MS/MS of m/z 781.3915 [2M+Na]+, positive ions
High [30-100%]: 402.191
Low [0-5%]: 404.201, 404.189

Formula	C21H25N5O2
Instrument	Bruker timsTOF Pro 2
Collision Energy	40 eV
Ccs	261.3
